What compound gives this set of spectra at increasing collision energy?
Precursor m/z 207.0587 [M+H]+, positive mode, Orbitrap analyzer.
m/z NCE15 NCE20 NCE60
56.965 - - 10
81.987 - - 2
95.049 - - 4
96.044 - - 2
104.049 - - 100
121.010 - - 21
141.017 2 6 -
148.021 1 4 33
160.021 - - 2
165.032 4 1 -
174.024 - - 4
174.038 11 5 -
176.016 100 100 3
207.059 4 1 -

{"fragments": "176.016 C9H6NOS+; 148.021 C8H6NS+", "formula": "C10H10N2OS", "smiles": "CNC(=O)c1sccc1-n1cccc1"}
